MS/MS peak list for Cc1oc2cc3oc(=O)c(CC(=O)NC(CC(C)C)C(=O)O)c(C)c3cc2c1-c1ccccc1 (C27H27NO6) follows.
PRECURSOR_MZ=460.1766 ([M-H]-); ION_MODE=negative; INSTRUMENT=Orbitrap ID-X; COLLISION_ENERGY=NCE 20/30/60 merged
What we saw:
- Short, ≤ 5 %: 82.0654 / 123.0326 / 138.0919 / 223.0759 / 275.1057 / 329.0800
- Medium, 5–30 %: 82.0291 / 156.0653 / 261.0898 / 303.1003 / 416.1848 / 460.1733
- Tall, > 30 %: 130.0862 / 166.0859
